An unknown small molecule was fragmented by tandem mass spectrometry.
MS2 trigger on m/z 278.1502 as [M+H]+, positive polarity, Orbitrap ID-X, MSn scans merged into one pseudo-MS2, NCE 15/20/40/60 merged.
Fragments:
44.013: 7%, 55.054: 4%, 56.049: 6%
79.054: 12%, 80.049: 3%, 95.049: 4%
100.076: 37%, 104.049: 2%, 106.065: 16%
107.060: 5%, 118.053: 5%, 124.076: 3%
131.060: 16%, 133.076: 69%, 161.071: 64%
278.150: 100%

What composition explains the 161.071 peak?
C9H9N2O+
Provide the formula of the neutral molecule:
C14H19N3O3
Functional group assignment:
carboxylic acid; amide; pyrimidine
Write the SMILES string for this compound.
O=C(O)CCCCNC(=O)C1CCc2ncncc2C1
